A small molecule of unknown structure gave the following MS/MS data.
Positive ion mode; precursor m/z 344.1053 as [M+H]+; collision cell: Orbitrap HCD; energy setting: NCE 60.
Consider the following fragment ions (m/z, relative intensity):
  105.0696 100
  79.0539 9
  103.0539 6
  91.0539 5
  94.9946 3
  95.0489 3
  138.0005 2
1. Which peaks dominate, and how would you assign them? 105.0696 C8H9+, 103.0539 C8H7+, 79.0539 C6H7+
2. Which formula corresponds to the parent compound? C17H17N3O3S
3. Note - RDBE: 11
4. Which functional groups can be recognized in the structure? ester; benzene ring; thiophene
5. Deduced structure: CCOC(=O)c1sc(C)c2c(=O)n(CCc3ccccc3)nnc12
